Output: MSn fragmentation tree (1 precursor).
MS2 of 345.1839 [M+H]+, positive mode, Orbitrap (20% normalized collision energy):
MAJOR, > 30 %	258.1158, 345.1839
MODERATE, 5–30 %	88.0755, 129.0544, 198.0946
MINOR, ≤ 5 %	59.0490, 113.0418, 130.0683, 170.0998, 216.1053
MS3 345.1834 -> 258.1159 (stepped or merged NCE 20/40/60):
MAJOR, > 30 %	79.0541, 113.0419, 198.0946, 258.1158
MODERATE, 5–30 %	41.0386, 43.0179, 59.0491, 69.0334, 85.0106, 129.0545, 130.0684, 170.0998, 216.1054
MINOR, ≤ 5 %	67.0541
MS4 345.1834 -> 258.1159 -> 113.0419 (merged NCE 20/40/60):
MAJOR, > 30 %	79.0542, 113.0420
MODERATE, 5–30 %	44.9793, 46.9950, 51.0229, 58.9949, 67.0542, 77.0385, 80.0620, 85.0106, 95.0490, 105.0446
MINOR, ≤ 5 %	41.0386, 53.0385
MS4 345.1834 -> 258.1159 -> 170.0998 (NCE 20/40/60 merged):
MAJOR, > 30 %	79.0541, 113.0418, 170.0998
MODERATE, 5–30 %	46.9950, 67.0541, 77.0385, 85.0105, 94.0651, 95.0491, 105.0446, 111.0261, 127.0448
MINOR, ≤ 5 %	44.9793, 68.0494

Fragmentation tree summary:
C16H29N2O4S+ -(C4H9NO)-> C12H20NO3S+ -(C6H11NO3)-> C6H9S+
C16H29N2O4S+ -(C4H9NO)-> C12H20NO3S+ -(C3H4O3)-> C9H16NS+
{"formula": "C16H28N2O4S", "smiles": "CC(=O)OC(C)(C)C(=O)NCC1(N2CCOCC2)CCSCC1"}
